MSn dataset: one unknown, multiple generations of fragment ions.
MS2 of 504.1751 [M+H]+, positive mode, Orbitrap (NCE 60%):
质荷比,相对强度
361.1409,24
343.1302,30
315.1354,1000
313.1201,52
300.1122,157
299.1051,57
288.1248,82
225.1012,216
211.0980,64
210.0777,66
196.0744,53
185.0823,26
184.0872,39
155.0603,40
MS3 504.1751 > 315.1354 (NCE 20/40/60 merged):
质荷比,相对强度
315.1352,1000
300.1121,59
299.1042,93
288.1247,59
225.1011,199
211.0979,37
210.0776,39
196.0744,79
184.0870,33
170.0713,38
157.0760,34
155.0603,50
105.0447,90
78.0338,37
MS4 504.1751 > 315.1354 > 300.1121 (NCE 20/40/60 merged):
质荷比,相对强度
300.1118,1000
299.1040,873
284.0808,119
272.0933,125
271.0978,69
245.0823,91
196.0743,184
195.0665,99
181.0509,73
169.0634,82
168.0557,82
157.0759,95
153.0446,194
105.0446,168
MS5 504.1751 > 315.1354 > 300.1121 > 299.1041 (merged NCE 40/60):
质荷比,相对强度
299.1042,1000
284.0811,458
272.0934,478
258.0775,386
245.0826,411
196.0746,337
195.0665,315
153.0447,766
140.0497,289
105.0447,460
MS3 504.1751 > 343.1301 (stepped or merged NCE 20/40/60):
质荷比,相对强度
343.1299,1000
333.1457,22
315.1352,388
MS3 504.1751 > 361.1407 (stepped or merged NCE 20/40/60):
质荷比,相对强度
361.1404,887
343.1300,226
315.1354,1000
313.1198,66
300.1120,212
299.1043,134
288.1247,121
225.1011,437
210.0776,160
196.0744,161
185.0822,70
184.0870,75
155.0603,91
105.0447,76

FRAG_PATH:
C26H21F3N7O+ -(C7H6F3N)-> C19H15N6O+
Assigned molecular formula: C26H20F3N7O
How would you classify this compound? Anilides
Identified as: NVP-BHG712
Please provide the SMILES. Cc1ccc(C(=O)Nc2cccc(C(F)(F)F)c2)cc1Nc1nc(-c2cccnc2)nc2c1cnn2C
